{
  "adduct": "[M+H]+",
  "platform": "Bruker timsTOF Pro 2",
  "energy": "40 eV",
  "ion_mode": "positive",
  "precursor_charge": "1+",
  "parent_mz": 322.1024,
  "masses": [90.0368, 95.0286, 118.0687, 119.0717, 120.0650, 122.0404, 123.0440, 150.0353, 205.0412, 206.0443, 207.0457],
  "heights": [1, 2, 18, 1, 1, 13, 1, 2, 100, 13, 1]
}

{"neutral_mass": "321.0947", "precursor_ion": "C15H17FN3O2S+", "formula": "C15H16FN3O2S", "rdbe": "9", "smiles": "O=C(c1nn(-c2ccccc2F)cc1O)N1CCCSCC1"}
